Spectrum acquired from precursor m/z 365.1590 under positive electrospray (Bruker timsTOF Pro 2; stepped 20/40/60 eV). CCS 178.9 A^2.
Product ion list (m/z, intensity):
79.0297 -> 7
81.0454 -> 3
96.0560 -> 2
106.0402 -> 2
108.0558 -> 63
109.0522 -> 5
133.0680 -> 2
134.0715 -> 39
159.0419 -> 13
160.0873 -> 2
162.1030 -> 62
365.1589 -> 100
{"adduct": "[M+H]+", "formula": "C18H19F3N4O", "smiles": "C1(NC(=O)Cc2ccc(C(F)(F)F)cc2)CCN(c2ncccn2)CC1", "name": "N-[1-(pyrimidin-2-yl)piperidin-4-yl]-2-[4-(trifluoromethyl)phenyl]acetamide"}
